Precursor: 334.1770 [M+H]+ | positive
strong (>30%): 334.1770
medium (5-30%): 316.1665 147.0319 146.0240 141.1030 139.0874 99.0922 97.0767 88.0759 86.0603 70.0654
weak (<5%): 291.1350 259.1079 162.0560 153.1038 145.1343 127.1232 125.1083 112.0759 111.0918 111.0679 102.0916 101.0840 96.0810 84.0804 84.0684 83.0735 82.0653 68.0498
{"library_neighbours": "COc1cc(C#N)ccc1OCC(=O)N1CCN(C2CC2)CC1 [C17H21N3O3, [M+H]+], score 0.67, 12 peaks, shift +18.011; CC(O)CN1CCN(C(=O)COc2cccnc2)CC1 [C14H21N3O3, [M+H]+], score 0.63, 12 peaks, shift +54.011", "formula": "C17H23N3O4", "fragments": "316.1665 C17H22N3O3+; 147.0319 C8H5NO2+; 146.0240 C8H4NO2+; 141.1030 C7H13N2O+; 139.0874 C7H11N2O+; 99.0922 C5H11N2+; 97.0767 C5H9N2+; 86.0603 C4H8NO+", "groups": "amide; alcohol; methoxy; tertiary amine; nitrile; benzene ring; piperazine", "smiles": "COc1cc(C#N)ccc1OCC(=O)N1CCN(CC(C)O)CC1", "instrument": "Bruker timsTOF Pro 2", "collision_energy": "stepped 20/40/60 eV", "ccs": "183.5"}
